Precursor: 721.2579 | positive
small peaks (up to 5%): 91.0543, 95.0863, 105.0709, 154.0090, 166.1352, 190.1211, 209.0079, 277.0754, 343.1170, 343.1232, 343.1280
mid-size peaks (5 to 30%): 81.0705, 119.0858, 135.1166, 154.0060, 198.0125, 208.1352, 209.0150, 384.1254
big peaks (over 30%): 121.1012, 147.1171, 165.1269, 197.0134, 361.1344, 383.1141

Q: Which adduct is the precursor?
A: [2M+H]+
Q: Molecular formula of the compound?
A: C17H20N4O3S
Q: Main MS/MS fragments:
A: 197.0134 C6H5N4O2S+; 147.1171 C11H15+; 121.1012 C9H13+
Q: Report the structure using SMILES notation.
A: O=C(c1nnc(-c2cscn2)o1)N1CC2(CCC2)C1C1CCOCC1
Q: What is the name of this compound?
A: 1-(oxan-4-yl)-2-[5-(1,3-thiazol-4-yl)-1,3,4-oxadiazole-2-carbonyl]-2-azaspiro[3.3]heptane
Q: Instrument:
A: Bruker timsTOF Pro 2
Q: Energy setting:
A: 40 eV
Q: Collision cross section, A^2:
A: 262.4
